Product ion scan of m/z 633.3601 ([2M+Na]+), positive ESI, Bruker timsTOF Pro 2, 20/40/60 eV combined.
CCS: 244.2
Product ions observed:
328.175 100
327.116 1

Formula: C15H23N5O2
Fragments: 328.175 C15H23N5NaO2+
Rdbe: 7
